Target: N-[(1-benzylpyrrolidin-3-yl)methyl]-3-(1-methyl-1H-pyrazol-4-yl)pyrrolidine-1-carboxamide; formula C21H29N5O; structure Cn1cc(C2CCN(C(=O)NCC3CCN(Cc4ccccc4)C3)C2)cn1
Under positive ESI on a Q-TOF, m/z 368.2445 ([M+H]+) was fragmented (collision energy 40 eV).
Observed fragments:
# m/e | I | label
82.0648 | 2 | C5H8N+
91.0543 | 100 | C7H7+
123.0925 | 3 | C7H11N2+
125.0712 | 11 | C6H9N2O+
135.0921 | 14 | C8H11N2+
152.1188 | 4 | C8H14N3+
178.0976 | 4 | C9H12N3O+
217.1342 | 79 | C13H17N2O+
